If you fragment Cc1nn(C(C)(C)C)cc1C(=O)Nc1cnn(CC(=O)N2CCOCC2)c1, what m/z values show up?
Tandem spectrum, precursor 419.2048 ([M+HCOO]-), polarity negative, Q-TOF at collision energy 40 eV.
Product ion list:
Mass & Relative intensity % & Ion \\
373.2003 & 100.0 & C18H25N6O3- \\
346.1891 & 5.2 & C17H24N5O3- \\
317.1372 & 4.7 & C14H17N6O3- \\
304.1417 & 17.8 &  \\
286.1311 & 9.3 & C14H16N5O2- \\
260.1510 & 7.1 &  \\
258.1359 & 2.2 & C13H16N5O- \\
245.1286 & 75.9 &  \\
244.1209 & 5.0 & C12H14N5O- \\
242.1407 & 2.6 & C13H16N5- \\
233.1410 & 3.2 &  \\
231.1252 & 2.9 & C12H15N4O- \\
204.0897 & 10.9 & C9H10N5O- \\
188.0580 & 4.0 & C8H6N5O- \\
180.1145 & 4.6 & C9H14N3O- \\
166.0261 & 2.3 &  \\
Ion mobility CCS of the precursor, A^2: 207.6
